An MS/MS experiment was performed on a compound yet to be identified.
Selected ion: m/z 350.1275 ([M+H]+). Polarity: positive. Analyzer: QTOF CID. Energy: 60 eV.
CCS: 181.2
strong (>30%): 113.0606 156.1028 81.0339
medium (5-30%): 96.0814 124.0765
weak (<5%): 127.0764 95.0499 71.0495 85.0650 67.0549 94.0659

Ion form [M+H]+; neutral M computed as 350.1275 - 1.0073 = 349.1202.
formula_candidates=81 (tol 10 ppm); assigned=C17H20ClN3O3; error=+2.6 ppm; rdbe=9
Fragment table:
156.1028 C8H14NO2+, loss of C9H7ClN2O
124.0765 C7H10NO+, loss of C10H11ClN2O2
113.0606 C6H9O2+, loss of C11H12ClN3O
96.0814 C6H10N+, loss of C11H11ClN2O3
81.0339 C5H5O+, loss of C12H16ClN3O2
Pieces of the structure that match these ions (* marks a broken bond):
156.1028 *CN1CCC(C(=O)OC)CC1
124.0765 *CN1CCC(C(*)=O)CC1
96.0814 *CN1CCC(*)CC1
Hence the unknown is COC(=O)C1CCN(CCc2nc(-c3cccc(Cl)c3)no2)CC1, corresponding to C17H20ClN3O3.
